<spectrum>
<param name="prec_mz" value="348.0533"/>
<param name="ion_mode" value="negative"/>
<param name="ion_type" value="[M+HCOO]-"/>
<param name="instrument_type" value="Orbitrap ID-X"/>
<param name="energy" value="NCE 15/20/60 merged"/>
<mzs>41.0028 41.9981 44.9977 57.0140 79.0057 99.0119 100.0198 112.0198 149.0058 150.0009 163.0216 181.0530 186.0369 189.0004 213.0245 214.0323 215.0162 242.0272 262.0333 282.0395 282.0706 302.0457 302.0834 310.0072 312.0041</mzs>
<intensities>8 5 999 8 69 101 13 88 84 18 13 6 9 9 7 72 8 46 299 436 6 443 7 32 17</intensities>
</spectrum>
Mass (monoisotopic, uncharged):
303.0541
Ion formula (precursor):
C14H13F3NO4S-
Fragment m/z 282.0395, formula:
C13H10F2NO2S-
Molecular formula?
C13H12F3NO2S
Putative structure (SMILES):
O=C(CCC(F)(F)F)NCc1cc(-c2ccco2)cs1
